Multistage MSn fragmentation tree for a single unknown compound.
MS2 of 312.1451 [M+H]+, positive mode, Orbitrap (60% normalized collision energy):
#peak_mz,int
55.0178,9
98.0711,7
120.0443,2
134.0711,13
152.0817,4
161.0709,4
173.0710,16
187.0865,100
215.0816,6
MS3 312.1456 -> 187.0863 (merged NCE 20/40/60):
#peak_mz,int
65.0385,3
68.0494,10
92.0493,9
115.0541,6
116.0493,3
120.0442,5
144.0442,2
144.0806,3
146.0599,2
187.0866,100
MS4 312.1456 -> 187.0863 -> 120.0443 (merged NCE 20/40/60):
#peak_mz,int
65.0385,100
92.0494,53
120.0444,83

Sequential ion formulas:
C16H18N5O2+ -(C5H7N3O)-> C11H11N2O+
Molecular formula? C16H17N5O2. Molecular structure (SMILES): Cn1cc(NC(=O)CCCc2nc(=O)c3ccccc3[nH]2)cn1.
